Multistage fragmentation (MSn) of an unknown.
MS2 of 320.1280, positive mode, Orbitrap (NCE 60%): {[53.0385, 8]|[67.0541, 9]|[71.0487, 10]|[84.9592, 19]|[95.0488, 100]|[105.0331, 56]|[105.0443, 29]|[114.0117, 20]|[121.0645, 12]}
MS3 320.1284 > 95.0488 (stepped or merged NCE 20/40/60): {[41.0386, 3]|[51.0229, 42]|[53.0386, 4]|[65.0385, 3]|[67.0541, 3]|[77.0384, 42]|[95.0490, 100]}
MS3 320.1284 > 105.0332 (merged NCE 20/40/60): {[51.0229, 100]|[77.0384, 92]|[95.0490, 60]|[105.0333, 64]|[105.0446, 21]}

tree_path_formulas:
C20H18NO3+ -(C14H11NO2)-> C6H7O+
C20H18NO3+ -(C13H13NO2)-> C7H5O+
{"adduct": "[M+H]+", "formula": "C20H17NO3", "smiles": "c1ccc(C(=O)Nc2ccc(Oc3ccccc3OC)cc2)cc1"}
